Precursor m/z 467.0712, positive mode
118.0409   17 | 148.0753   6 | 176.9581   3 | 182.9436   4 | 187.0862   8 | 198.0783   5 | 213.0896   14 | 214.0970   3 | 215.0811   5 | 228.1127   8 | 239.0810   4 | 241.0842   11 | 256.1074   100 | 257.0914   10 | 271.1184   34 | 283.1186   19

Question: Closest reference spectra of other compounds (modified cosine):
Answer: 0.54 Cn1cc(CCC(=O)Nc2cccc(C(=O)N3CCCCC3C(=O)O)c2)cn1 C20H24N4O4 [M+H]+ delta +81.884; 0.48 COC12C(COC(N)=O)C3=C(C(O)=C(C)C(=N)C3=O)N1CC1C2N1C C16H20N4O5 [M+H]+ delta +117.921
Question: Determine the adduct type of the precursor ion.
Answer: [M+H]+
Question: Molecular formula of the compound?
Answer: C22H19BrN4O3
Question: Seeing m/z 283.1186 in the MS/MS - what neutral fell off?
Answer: C7H5BrO
Question: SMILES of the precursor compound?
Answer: C(C(=O)c1ccc(Br)cc1)n1nc(C)c2c(C)n(-c3cccc(OC)c3)nc2c1=O
Question: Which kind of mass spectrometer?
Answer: Orbitrap ID-X
Question: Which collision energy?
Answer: NCE 45%
